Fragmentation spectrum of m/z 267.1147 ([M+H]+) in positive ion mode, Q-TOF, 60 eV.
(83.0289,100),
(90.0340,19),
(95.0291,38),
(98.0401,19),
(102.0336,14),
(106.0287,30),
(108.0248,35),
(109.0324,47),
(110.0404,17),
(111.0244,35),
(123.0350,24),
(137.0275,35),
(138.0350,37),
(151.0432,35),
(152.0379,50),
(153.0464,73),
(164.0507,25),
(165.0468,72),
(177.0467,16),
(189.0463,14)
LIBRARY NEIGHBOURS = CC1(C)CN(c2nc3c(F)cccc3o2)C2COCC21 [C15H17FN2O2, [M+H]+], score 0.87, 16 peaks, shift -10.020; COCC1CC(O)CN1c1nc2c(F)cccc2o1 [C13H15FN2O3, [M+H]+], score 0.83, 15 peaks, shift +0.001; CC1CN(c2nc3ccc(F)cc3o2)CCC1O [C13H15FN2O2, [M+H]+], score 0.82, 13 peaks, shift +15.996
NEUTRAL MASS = 266.1067
FORMULA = C13H15FN2O3
FRAGMENTS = 165.0468 C8H6FN2O+, 153.0464 C7H6FN2O+, 152.0379 C7H5FN2O+, 138.0350 C7H5FNO+, 109.0324 C6H4FN+
SMILES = CC1CN(c2nc3c(F)cccc3o2)CC(CO)O1
